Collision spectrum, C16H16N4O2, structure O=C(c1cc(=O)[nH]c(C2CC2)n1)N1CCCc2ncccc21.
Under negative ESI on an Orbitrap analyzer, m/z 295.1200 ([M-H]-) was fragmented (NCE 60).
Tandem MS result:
41.998/29% CNO-; 65.998/64%; 66.034/100% C4H4N-; 67.006/10% C3HNO-; 131.061/4% C8H7N2-; 133.040/5% C7H5N2O-; 134.048/12% C7H6N2O-; 135.056/23% C7H7N2O-; 173.071/8%; 200.082/4% C11H10N3O-; 267.124/4% C15H15N4O-; 295.120/4% C16H15N4O2-
